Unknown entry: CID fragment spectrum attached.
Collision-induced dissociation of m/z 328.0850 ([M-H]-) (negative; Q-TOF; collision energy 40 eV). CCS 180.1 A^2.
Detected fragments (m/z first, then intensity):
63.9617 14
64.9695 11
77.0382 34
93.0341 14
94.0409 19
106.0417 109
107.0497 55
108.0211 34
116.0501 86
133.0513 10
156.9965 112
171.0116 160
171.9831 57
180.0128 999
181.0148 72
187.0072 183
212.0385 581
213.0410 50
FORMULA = C14H19NO6S
SMILES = COc1ccccc1S(=O)(=O)N1CC(C)(C)OCC1C(=O)O
NAME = 4-(2-methoxybenzenesulfonyl)-6,6-dimethylmorpholine-3-carboxylic acid
